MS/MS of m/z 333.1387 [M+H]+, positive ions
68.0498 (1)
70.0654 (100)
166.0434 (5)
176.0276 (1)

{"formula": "C16H20N4O2S", "precursor_ion": "C16H21N4O2S+", "diagnostic_ions": "70.0654 = pyrrolinium (proline/pyrrolidine immonium)", "smiles": "CCCC(=O)N1CCCC1C(=O)Nc1cc(-c2cccs2)n[nH]1", "instrument": "Bruker timsTOF Pro 2", "collision_energy": "60 eV", "ccs": "183.1"}
